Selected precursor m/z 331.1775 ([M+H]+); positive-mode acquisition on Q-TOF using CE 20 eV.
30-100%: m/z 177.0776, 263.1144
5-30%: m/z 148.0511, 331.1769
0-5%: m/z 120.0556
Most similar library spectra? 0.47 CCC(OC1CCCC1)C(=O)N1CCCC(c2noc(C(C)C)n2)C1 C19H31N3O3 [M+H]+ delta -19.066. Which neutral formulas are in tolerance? C10H22N10OS (+1.1 ppm), C14H29ClF2N2S (-1.8 ppm), C17H22N4O3 (+3.1 ppm), C10H19FN10O2 (+7.8 ppm), C14H24ClFN6 (-9.9 ppm); 38 CHNOPSFCl formulas within 10 ppm. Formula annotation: C17H22N4O3. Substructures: amide; pyridine. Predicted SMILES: CCC(OC1CCCC1)C(=O)NCc1nc(-c2ccccn2)no1. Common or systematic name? 2-(cyclopentyloxy)-N-{[3-(pyridin-2-yl)-1,2,4-oxadiazol-5-yl]methyl}butanamide.
